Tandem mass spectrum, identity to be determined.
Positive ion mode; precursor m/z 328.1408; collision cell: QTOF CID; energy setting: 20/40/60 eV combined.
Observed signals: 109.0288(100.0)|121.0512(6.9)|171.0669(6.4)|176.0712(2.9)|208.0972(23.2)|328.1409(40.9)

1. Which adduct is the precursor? [M+H]+
2. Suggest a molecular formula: C16H17N5O3
3. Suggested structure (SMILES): COC1CC(c2nnc3cnccn23)N(C(=O)c2occc2C)C1
4. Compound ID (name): (2S,4R)-4-methoxy-1-(3-methylfuran-2-carbonyl)-2-{[1,2,4]triazolo[4,3-a]pyrazin-3-yl}pyrrolidine
